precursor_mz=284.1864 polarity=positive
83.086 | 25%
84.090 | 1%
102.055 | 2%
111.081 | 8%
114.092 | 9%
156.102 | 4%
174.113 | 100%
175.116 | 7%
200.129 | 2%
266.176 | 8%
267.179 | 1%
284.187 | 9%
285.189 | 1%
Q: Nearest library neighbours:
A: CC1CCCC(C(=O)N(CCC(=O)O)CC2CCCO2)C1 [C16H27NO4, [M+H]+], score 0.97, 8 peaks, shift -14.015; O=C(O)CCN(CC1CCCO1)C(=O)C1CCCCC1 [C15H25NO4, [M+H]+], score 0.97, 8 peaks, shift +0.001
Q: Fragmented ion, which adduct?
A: [M+H]+
Q: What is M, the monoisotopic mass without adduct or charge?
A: 283.1784
Q: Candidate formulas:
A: C12H26FNO5 (-1.3 ppm), C15H25NO4 (+2.7 ppm), C13H22FN5O (-6.1 ppm), C8H22FN7O3 (+8.1 ppm); 11 CHNOPSFCl formulas within 10 ppm
Q: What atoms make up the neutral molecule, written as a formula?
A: C15H25NO4
Q: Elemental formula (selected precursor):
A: C15H26NO4+
Q: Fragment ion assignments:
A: 266.176 C15H24NO3+; 174.113 C8H16NO3+; 114.092 C6H12NO+; 111.081 C7H11O+; 83.086 C6H11+
Q: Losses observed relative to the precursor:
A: H2O (water) to 266.176
Q: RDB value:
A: 4
Q: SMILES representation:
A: C1CCCC(C(=O)N(CCC(=O)O)C2CCOCC2)C1
Q: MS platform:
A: Bruker timsTOF Pro 2
Q: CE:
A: 20 eV
Q: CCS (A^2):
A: 165.3
